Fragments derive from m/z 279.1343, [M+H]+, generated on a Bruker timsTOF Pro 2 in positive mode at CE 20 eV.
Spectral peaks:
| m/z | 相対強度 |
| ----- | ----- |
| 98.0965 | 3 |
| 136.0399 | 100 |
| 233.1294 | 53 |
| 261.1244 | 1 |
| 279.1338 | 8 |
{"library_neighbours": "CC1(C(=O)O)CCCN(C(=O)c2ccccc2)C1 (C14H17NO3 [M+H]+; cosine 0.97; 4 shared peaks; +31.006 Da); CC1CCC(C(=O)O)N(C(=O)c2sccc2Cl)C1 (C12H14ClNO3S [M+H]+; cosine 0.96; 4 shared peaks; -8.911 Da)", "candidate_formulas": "C14H24ClFS (-0.4 ppm), C14H18N2O4 (+1.3 ppm), C13H23ClO4 (-5.3 ppm), C12H15FN6O (-7.6 ppm); 18 CHNOPSFCl formulas within 10 ppm", "formula": "C14H18N2O4", "precursor_ion": "C14H19N2O4+", "fragments": "233.1294 C13H17N2O2+; 136.0399 C7H6NO2+", "rdbe": "7", "smiles": "N(C(=O)c1cccnc1OC)C1(C(=O)O)CCCCC1"}
